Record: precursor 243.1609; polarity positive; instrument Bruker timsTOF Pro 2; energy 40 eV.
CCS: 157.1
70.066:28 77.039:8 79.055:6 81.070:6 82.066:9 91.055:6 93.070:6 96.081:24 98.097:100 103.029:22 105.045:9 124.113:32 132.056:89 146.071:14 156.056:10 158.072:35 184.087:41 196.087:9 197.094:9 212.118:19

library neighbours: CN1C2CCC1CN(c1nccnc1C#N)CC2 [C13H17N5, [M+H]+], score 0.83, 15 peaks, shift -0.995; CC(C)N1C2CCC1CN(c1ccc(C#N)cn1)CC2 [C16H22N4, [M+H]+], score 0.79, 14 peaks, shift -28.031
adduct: [M+H]+
formula: C14H18N4
fragments: 184.087 C11H10N3+, 158.072 C9H8N3+, 132.056 C7H6N3+, 124.113 C8H14N+, 103.029 C6H3N2+, 98.097 C6H12N+, 96.081 C6H10N+, 70.066 C4H8N+
rdbe: 8
smiles: CN1C2CCC1CN(c1ccc(C#N)cn1)CC2
name: 6-{9-methyl-3,9-diazabicyclo[4.2.1]nonan-3-yl}pyridine-3-carbonitrile
